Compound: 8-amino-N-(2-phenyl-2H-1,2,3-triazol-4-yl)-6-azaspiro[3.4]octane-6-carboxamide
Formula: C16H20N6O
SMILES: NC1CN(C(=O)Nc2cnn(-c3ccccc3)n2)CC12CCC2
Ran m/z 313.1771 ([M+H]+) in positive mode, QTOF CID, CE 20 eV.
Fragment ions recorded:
**ABUNDANT (above 30% of base peak)** 127.1235 [C7H15N2+]
**LESS ABUNDANT (5-30%)** 110.0968 [C7H12N+]; 153.1025 [C8H13N2O+]; 187.0618 [C9H7N4O+]; 85.0401 [C3H5N2O+]
**LOW ABUNDANCE (below 5%)** 313.1779 [C16H21N6O+]; 93.0703 [C7H9+]; 136.0759 [C8H10NO+]
CCS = 179.7
